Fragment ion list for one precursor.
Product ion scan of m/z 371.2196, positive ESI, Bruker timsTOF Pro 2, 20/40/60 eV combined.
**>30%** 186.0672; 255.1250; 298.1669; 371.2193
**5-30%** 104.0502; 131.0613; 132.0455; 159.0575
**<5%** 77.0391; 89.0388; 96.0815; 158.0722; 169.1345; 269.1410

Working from [M+H]+: M = 371.2196 - 1.0073 = 370.2123 Da.
Neutral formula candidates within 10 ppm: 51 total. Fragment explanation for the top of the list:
C19H26N6O2 +1.6 ppm, 100%
C18H30F4O3 -2.1 ppm, 62%
C14H27ClN10 +3.9 ppm, 56%
C18H30N2O6 +5.2 ppm, 49%
C12H31FN8S2 +7.1 ppm, 88%
With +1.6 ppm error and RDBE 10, C19H26N6O2 fits the fragments better than the alternatives.
Sub-formulas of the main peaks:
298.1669 C16H20N5O+, loss of C3H7NO
255.1250 C14H15N4O+, loss of C5H12N2O
186.0672 C10H8N3O+, loss of C9H19N3O
158.0722 C9H8N3+, loss of C10H19N3O2
132.0455 C8H6NO+, loss of C11H21N5O
104.0502 C7H6N+, loss of C12H21N5O2
96.0815 C6H10N+, loss of C13H17N5O2
Candidate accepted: Cc1cc(C(=O)NC2CCN(CC(=O)N(C)C)CC2)ccc1-n1cncn1, C19H26N6O2.
